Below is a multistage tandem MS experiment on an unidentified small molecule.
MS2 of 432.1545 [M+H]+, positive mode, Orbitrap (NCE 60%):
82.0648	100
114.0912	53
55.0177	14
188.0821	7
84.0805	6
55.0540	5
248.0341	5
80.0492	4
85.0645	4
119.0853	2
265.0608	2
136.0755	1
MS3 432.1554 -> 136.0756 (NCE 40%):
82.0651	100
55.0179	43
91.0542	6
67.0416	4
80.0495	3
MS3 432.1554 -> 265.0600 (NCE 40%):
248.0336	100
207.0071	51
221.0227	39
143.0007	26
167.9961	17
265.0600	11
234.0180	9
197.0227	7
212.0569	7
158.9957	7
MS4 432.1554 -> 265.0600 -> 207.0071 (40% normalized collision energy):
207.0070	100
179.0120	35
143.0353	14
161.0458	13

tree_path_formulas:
C19H23ClN7O3+ -(C11H13ClN6O2)-> C8H10NO+
C19H23ClN7O3+ -(C9H13NO2)-> C10H10ClN6O+ -(C2H6N2)-> C8H4ClN4O+
Candidate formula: C19H22ClN7O3. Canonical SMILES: C=CC(=O)N1CC(COc2nc(Nc3cnn(C)c3)nc3[nH]cc(Cl)c23)C(OC)C1.
